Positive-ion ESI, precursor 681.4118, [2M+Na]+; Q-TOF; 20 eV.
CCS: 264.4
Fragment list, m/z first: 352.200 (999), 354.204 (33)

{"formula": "C19H27N3O2", "fragments": "352.200 C19H27N3NaO2+"}
